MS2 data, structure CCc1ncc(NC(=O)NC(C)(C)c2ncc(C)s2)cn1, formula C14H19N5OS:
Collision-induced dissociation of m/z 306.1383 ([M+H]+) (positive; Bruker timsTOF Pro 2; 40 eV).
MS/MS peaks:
# strong (30-100%)
150.067, 140.054
# medium (5-30%)
135.044
# weak (0-5%)
73.012, 122.072, 100.022, 95.061
CCS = 174.8
